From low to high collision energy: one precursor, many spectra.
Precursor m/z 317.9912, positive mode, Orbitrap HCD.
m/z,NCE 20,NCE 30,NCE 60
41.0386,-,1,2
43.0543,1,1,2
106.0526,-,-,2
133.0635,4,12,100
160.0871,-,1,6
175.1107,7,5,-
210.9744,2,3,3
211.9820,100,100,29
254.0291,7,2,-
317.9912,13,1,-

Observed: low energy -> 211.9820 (C7H7BrN3+) base peak; high energy -> 133.0635 (C7H7N3+) base peak.
Adduct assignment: [M+H]+
Fragment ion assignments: 211.9820 C7H7BrN3+; 133.0635 C7H7N3+
Deduce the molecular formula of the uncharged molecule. C10H12BrN3O2S
Best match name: 6-bromo-1-(isopropylsulfonyl)-1H-benzimidazol-2-amine
Resolved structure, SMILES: CC(C)S(=O)(=O)n1c(N)nc2ccc(Br)cc21
